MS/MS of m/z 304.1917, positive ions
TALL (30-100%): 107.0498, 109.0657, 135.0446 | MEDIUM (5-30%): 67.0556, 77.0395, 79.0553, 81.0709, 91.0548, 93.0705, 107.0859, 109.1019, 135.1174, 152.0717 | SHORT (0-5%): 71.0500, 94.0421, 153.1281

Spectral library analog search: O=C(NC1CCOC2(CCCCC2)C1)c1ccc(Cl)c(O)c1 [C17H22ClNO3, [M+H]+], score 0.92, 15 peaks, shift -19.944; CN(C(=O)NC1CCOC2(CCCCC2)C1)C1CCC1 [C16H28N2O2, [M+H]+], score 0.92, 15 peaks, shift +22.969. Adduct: [M+H]+. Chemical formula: C18H25NO3. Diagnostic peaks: 77.0395 = phenyl. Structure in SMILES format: C1CCCCC12CC(NC(=O)c1cc(O)ccc1C)CCO2. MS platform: Bruker timsTOF Pro 2. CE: 40 eV. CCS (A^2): 173.9.
